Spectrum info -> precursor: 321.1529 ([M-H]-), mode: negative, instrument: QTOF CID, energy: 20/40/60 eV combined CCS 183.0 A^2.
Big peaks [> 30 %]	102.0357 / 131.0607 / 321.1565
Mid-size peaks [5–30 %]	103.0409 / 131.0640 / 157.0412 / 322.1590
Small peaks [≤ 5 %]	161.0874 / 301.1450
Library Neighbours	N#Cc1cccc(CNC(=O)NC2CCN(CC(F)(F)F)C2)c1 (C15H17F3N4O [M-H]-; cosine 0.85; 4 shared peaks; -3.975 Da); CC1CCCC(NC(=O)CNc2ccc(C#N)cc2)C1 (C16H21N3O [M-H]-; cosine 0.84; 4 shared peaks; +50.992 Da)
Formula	C16H20F2N4O
Precursor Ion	C16H19F2N4O-
Fragments	301.1450 C16H18FN4O-, 157.0412 C9H5N2O-, 131.0607 C8H7N2-
Neutral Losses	FH (hydrogen fluoride) to 301.1450
Groups	tertiary amine, nitrile, urea, benzene ring, piperidine
Smiles	C(NC(=O)NC1CCN(CC(F)F)CC1)c1cccc(C#N)c1
